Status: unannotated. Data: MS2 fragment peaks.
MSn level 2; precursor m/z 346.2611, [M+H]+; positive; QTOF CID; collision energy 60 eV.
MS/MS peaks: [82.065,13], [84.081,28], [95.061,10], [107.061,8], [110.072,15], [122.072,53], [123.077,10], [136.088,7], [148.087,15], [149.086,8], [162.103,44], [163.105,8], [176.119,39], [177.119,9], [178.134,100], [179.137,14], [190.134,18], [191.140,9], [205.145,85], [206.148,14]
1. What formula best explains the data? C19H31N5O
2. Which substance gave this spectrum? 1-(3-{[methyl({[6-methyl-2-(piperidin-1-yl)pyrimidin-4-yl]methyl})amino]methyl}pyrrolidin-1-yl)ethan-1-one
3. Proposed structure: CC(=O)N1CCC(CN(C)Cc2cc(C)nc(N3CCCCC3)n2)C1
